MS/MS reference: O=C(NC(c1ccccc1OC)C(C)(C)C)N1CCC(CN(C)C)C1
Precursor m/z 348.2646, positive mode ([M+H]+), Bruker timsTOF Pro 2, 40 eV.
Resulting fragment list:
mass | height
:-: | :-:
84.0815 | 0.101
91.0548 | 0.242
93.0704 | 0.067
105.0704 | 0.063
121.0654 | 1.000
129.1390 | 0.084
135.0811 | 0.667
155.1186 | 0.187
172.1457 | 0.023
177.1280 | 0.054
CCS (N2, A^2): 182.3
